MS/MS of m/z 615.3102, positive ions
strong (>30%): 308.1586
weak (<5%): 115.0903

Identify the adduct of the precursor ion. [2M+H]+. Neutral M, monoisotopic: 307.1508. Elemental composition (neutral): C13H20F3N3O2. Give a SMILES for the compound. CN1CCC(NC(=O)NC2CCCC(C(F)(F)F)C2)C1=O. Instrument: Bruker timsTOF Pro 2. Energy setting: 20 eV. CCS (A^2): 225.3.
